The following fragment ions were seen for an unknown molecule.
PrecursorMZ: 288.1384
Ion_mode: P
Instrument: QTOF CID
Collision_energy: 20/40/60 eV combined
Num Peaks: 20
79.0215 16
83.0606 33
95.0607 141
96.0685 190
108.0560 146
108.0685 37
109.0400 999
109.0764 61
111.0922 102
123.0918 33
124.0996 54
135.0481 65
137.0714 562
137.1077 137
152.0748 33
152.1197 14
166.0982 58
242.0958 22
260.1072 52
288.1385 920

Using [M+H]+, the arithmetic 288.1384 - 1.0073 gives 287.1311 Da for M.
26 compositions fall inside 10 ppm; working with C12H21N3O3S (+2.7 ppm; RDBE 4).
Proposed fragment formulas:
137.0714 C7H9N2O+, loss of C5H13NO2S
109.0400 C5H5N2O+, loss of C7H17NO2S
108.0560 C5H6N3+, loss of C7H16O3S
96.0685 C5H8N2+, loss of C7H14NO3S
95.0607 C5H7N2+, loss of C7H15NO3S
Formula C12H21N3O3S - structure CCn1nc(C)cc1C(=O)NC(C)CS(=O)(=O)CC.
